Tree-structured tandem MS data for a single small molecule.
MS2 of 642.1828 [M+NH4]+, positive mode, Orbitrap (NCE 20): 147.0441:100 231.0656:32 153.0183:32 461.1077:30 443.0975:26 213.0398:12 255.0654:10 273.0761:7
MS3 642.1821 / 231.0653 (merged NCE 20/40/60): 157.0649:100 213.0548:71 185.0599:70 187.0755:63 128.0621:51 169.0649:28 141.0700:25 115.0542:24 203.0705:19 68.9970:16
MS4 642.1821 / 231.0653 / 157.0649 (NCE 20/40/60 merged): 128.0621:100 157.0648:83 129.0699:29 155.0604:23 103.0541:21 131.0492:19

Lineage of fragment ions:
C31H32NO14+, minus C18H21NO10 gives C13H11O4+, minus C2H2O3 gives C11H9O+
formula	C31H28O14
class	Phenylpropanoids and polyketides > Tannins
smiles	O=C(C=Cc1ccc(O)cc1)OCC1OC(OC(=O)c2cc(O)c(O)c(O)c2)C(OC(=O)C=Cc2ccc(O)cc2)C(O)C1O
